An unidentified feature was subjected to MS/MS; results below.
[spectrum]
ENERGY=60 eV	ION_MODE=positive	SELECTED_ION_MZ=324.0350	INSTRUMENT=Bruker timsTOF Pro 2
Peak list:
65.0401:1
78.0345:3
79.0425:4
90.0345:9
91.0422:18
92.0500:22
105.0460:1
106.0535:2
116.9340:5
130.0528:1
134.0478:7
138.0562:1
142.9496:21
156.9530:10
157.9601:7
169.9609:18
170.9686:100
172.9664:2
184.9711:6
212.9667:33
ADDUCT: [M+H]+
NEUTRAL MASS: 323.0269
PRECURSOR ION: C13H15BrN3O2+
FRAGMENTS: 212.9667 C7H6BrN2O+, 170.9686 C6H6BrN+, 169.9609 C6H5BrN+, 92.0500 C6H6N+, 91.0422 C6H5N+
FORMULA: C13H14BrN3O2
RDBE: 8
GROUPS: amide, pyridine, aryl bromide
SMILES: CCCc1cc(C(=O)NCc2cncc(Br)c2)no1
